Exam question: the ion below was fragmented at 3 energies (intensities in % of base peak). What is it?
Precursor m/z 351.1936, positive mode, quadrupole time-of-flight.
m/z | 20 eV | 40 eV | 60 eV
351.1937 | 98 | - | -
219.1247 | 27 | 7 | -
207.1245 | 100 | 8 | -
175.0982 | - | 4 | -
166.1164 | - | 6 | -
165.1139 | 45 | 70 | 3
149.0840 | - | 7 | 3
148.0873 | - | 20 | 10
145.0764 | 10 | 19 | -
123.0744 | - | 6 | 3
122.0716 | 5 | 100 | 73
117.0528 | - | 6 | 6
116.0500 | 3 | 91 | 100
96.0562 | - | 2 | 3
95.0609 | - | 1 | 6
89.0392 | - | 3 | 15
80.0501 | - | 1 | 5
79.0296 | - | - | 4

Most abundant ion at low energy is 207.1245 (C10H15N4O+); at high energy it is 116.0500 (C8H6N+).
adduct: [M+H]+
fragments: 219.1247 C11H15N4O+, 207.1245 C10H15N4O+, 165.1139 C8H13N4+, 148.0873 C8H10N3+, 145.0764 C9H9N2+, 122.0716 C6H8N3+, 116.0500 C8H6N+, 89.0392 C7H5+
formula: C19H22N6O
name: 4-[({3-oxo-3-[4-(pyrimidin-2-yl)piperazin-1-yl]propyl}amino)methyl]benzonitrile
smiles: c1cnc(N2CCN(C(=O)CCNCc3ccc(C#N)cc3)CC2)nc1
